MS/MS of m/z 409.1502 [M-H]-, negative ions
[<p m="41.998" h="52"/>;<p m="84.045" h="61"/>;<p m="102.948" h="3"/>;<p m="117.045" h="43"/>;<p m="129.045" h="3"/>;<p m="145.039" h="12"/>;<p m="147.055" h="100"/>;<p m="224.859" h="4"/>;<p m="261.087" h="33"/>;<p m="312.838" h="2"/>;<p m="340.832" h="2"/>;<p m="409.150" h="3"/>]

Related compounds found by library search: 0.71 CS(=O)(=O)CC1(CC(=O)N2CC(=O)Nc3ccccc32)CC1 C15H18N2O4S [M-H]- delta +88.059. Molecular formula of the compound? C21H22N4O5. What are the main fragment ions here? 261.087 C13H13N2O4-, 147.055 C8H7N2O-, 117.045 C7H5N2-, 84.045 C4H6NO-, 41.998 CNO-. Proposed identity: N-{4-[(1,3-benzodioxol-5-ylmethyl)amino]-4-oxobutyl}-3-hydroxyquinoxaline-1(2H)-carboxamide. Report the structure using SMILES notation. O=C(CCCNC(=O)N1CC(=O)Nc2ccccc21)NCc1ccc2c(c1)OCO2. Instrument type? Orbitrap ID-X. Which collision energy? stepped or merged NCE 15/20/60.
